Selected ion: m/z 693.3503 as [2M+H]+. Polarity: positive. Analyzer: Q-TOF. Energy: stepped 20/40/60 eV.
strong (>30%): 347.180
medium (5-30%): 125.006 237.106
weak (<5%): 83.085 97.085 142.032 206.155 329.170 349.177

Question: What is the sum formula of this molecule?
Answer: C19H26N2O2S
Question: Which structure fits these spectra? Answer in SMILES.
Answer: Cc1cc(C(=O)NC2CC3CN(C(=O)CC4CC4(C)C)CC32)cs1
